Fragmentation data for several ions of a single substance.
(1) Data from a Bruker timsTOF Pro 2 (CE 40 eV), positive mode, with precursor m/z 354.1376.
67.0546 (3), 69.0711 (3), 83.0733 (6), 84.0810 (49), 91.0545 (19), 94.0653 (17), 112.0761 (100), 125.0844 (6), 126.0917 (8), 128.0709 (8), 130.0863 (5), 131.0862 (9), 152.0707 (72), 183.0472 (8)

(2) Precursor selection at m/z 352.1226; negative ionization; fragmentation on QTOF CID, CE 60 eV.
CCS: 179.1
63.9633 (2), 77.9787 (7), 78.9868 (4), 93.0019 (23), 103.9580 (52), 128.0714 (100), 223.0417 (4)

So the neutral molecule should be 353.1303 from 354.1376 as [M+H]+, 353.1299 from 352.1226 as [M-H]-.
{"formula": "C17H23NO5S", "fragments": "from the [M-H]- precursor, 128.0714 C6H10NO2-; 103.9580 C2O3S-; 93.0019 C2H5O2S-; 78.9868 CH3O2S-; 77.9787 CH2O2S-", "smiles": "O=C(O)C1CCCN(C(=O)CS(=O)(=O)CCCc2ccccc2)C1"}
